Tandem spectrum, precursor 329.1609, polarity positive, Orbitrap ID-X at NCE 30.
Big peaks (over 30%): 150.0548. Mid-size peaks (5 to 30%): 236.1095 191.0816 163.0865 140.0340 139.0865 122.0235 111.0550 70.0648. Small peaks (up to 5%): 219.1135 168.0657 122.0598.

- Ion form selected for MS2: [M+H]+
- Formula: C17H20N4O3
- Molecular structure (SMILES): CCOc1ncccc1C(=O)N1CCC(Oc2ccc(C)nn2)C1
